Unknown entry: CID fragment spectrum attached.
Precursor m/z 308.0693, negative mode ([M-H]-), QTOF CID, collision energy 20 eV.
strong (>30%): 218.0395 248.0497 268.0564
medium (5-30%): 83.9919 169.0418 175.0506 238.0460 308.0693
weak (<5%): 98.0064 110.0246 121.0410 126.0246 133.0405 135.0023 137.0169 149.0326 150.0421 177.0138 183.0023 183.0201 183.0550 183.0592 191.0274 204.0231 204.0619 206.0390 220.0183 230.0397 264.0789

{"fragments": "268.0564 C11H11FN3O2S-; 248.0497 C11H10N3O2S-; 169.0418 C7H6FN2O2-", "formula": "C11H14F3N3O2S", "groups": "amide, tertiary amine, morpholine, thiazole, trifluoromethyl", "smiles": "C(N1CCOCC1C(=O)NCc1nccs1)C(F)(F)F"}
